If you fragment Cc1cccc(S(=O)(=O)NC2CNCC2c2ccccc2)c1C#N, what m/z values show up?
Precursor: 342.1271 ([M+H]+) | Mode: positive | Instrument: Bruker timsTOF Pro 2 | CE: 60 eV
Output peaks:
128.062;1.00 (C10H8+)
129.070;0.47 (C10H9+)
127.055;0.36 (C10H7+)
91.055;0.27 (C7H7+)
115.055;0.18 (C9H7+)
130.067;0.16
117.071;0.15 (C9H9+)
103.055;0.11 (C8H7+)
77.039;0.07 (C6H5+)
104.055;0.07
117.058;0.06 (C8H7N+)
144.081;0.06 (C10H10N+)
118.065;0.04 (C8H8N+)
146.097;0.03 (C10H12N+)
105.070;0.02 (C8H9+)
79.055;0.02 (C6H7+)
